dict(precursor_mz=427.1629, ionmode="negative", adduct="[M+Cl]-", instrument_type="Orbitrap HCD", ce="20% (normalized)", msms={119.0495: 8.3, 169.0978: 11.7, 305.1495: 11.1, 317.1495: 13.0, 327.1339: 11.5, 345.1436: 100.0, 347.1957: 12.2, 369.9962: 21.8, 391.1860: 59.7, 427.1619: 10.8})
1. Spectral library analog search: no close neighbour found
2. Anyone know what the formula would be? C20H28N2O6
3. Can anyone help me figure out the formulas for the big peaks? 391.1860 C20H27N2O6-, 347.1957 C19H27N2O4-, 345.1436 C18H21N2O5-
4. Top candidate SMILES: CCOC(=O)C1OC1C(=O)NC(CC(C)C)C(=O)NCCc1ccc(O)cc1
5. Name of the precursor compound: JPM-OEt
